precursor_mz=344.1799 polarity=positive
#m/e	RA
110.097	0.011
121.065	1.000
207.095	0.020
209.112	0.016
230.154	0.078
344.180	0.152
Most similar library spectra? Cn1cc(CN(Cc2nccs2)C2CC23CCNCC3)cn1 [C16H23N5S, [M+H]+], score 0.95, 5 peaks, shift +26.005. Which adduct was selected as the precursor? [M+H]+. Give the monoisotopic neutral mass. 343.1718. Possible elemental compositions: C19H25N3OS (+2.3 ppm), C10H26ClN7O4 (-2.5 ppm), C14H31FNO3PS (-5.8 ppm), C21H23F2NO (-6.3 ppm), C19H22FN3O2 (+8.8 ppm); 43 CHNOPSFCl formulas within 10 ppm. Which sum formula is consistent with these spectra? C19H25N3OS. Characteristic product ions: 121.065 = methoxybenzyl. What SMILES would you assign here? COc1ccc(CN(Cc2nccs2)C2CC23CCNCC3)cc1. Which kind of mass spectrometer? Bruker timsTOF Pro 2. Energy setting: 20 eV. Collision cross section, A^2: 181.4.
